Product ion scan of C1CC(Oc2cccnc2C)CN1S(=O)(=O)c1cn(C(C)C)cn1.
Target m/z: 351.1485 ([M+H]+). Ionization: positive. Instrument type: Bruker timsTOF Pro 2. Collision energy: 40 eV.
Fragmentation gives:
LOW [<5%]:
82.0657 [C5H8N+]
MID [5-30%]:
114.0376 114.9966 [C3H3N2OS+] 130.9918 [C3H3N2O2S+] 136.0876 141.0492 157.0441 [C6H9N2OS+] 159.0588 242.0964 [C10H16N3O2S+]
HIGH [>30%]:
110.0606 [C6H8NO+] 173.0384 200.0490 [C7H10N3O2S+]
